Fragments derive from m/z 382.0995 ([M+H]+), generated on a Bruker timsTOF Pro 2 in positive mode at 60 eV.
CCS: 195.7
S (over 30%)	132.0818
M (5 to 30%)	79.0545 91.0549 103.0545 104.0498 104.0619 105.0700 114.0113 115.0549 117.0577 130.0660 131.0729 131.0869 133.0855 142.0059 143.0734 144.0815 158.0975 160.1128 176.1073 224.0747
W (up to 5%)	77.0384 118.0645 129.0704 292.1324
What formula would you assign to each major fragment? 224.0747 C11H14NO2S+, 142.0059 C6H5ClNO+, 132.0818 C9H10N+. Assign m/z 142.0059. C6H5ClNO+. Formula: C17H20ClN3O3S. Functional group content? amide, aniline nitrogen, sulfonamide, benzene ring, aryl chloride. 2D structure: CC(NC(=O)c1cc(Cl)cn1C)c1ccc(N2CCCS2(=O)=O)cc1.
